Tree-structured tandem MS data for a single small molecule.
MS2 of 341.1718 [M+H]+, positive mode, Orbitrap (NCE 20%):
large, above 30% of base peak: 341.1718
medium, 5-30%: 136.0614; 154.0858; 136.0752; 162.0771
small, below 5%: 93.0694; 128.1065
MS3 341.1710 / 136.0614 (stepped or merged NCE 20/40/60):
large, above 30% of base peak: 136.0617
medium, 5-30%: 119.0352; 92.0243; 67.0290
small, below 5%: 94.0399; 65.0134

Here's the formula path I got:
C17H21N6O2+, minus C12H15NO2 gives C5H6N5+
{"formula": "C17H20N6O2", "smiles": "COc1c(C)ccc(NC(=O)C(C)n2cnc3c(N)ncnc32)c1C"}
